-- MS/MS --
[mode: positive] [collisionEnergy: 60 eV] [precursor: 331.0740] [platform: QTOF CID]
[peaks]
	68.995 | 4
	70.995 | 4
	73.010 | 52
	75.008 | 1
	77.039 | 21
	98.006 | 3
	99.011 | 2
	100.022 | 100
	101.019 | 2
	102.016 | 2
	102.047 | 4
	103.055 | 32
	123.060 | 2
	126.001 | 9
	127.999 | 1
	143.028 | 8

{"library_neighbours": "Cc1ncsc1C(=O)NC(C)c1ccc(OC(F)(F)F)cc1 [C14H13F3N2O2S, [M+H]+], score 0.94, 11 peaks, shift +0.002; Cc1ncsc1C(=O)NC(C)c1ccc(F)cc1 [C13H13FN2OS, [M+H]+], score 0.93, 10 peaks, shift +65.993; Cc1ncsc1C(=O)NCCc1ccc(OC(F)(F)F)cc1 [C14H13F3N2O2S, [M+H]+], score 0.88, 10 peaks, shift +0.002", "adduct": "[M+H-H2O]+", "formula": "C16H16N2O5S", "diagnostic_ions": "77.039 = phenyl", "name": "2-(2,3-dihydro-1-benzofuran-5-yl)-2-{[2-(methoxymethyl)-1,3-thiazol-4-yl]formamido}acetic acid", "smiles": "COCc1nc(C(=O)NC(C(=O)O)c2ccc3c(c2)CCO3)cs1"}
